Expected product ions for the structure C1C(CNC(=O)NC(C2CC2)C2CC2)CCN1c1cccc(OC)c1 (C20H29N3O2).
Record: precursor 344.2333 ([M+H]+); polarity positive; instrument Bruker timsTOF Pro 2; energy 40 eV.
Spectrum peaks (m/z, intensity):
[
67.055 = 35
77.039 = 6
91.055 = 6
93.071 = 21
95.086 = 69
136.077 = 18
148.077 = 6
162.092 = 11
175.100 = 7
176.107 = 6
188.107 = 41
190.123 = 76
202.122 = 5
207.149 = 17
233.129 = 100
245.129 = 5
]
CCS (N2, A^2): 187.5
